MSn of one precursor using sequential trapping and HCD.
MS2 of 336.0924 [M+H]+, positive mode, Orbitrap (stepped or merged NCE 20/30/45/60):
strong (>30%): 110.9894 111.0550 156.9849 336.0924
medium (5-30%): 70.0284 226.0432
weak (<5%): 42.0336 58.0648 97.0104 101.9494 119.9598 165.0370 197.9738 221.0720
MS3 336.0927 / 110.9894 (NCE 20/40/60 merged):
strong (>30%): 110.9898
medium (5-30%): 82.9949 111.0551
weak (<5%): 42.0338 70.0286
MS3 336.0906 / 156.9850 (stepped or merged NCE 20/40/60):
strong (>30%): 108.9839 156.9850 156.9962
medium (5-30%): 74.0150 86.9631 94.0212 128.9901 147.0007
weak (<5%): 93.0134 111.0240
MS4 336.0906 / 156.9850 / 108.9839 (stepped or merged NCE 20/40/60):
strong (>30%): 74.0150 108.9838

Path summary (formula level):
C16H19ClN3OS+, minus C11H16ClN3 gives C5H3OS+
FORMULA	C16H18ClN3OS
SMILES	CN1CCN(c2c(Cl)cccc2NC(=O)c2cccs2)CC1
NAME	N-[3-chloro-2-(4-methyl-1-piperazinyl)phenyl]-2-thiophenecarboxamide
